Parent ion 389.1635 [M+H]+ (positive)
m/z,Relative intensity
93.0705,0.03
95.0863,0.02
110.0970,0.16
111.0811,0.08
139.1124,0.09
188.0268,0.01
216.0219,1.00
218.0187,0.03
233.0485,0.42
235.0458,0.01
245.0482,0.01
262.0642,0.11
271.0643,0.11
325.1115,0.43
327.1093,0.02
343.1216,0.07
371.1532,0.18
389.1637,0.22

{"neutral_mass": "388.1554", "formula": "C21H25ClN2O3", "smiles": "CCOC1CC(O)(CNC(=O)c2cc(-c3ccccn3)ccc2Cl)C1(C)C", "instrument": "Bruker timsTOF Pro 2", "collision_energy": "20 eV", "ccs": "195.1"}
